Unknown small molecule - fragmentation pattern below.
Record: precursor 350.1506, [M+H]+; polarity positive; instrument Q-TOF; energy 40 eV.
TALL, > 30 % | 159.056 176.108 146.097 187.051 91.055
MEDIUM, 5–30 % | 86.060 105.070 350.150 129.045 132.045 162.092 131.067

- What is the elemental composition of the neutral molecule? C20H19N3O3
- Candidate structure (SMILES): O=C(Cn1cnc2ccccc2c1=O)N1CCOC(c2ccccc2)C1
